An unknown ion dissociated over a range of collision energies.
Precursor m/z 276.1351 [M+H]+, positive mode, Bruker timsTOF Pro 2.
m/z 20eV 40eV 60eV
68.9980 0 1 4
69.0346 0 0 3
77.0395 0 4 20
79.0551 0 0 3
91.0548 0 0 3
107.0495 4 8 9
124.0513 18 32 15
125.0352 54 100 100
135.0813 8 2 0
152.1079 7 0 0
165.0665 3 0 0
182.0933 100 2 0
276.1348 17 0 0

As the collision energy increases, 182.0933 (C8H12N3O2+) gives way to 125.0352 (C5H5N2O2+) as the dominant ion.
What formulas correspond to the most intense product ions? 182.0933 C8H12N3O2+; 125.0352 C5H5N2O2+; 124.0513 C5H6N3O+; 77.0395 C6H5+. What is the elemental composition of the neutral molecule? C14H17N3O3. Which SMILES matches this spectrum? Cc1n[nH]c(C(=O)NC(C)COc2ccccc2)c1O. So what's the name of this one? 4-hydroxy-3-methyl-N-(1-phenoxypropan-2-yl)-1H-pyrazole-5-carboxamide.
